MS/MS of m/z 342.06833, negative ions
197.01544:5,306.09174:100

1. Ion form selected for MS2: [M+Cl]-
2. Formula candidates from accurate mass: C12H19F2N3S2 (+0.3 ppm), C14H17N3O3S (-0.4 ppm), C15H10FN7 (+2.5 ppm), C14H15ClFN5 (-3.5 ppm), C16H18ClNO3 (+4.6 ppm); 25 CHNOPSFCl formulas within 5 ppm
3. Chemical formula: C14H17N3O3S
4. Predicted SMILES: CCc1nc(C)cn1S(=O)(=O)c1ccc(NC(C)=O)cc1
5. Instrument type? Orbitrap ID-X
6. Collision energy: NCE 20
